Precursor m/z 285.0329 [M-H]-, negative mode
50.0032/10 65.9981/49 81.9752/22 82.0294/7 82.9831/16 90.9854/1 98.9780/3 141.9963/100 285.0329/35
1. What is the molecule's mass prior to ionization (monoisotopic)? 286.0412
2. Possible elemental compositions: C8H13Cl2FN4O2 (+0.8 ppm), C9H17Cl2N2O2P (-1.0 ppm), C14H10N2O3S (-3.6 ppm); 27 CHNOPSFCl formulas within 5 ppm
3. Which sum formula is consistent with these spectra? C14H10N2O3S
4. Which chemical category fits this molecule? Indolecarboxylic acids and derivatives
5. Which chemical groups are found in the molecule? ester, ketone, methoxy, benzene ring, indole, thiazole
6. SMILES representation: O=C(OC)c1csc(C(=O)c2c[nH]c3ccccc23)n1
7. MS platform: Orbitrap ID-X
8. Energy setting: merged NCE 20/30/60
